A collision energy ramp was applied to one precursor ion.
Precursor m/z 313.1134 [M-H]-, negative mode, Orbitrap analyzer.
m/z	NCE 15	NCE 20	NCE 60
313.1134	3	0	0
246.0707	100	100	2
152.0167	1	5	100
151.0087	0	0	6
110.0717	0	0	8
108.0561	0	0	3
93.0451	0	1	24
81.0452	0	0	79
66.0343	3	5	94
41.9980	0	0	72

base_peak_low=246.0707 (C12H12N3OS-); base_peak_high=152.0167 (C7H6NOS-)
1. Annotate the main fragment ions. 246.0707 C12H12N3OS-, 152.0167 C7H6NOS-, 93.0451 C5H5N2-, 81.0452 C4H5N2-, 66.0343 C4H4N-, 41.9980 CNO-
2. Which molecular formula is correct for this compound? C16H18N4OS
3. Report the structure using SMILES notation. O=C(CC(c1ccsc1)n1cccc1)NCCc1cnc[nH]1
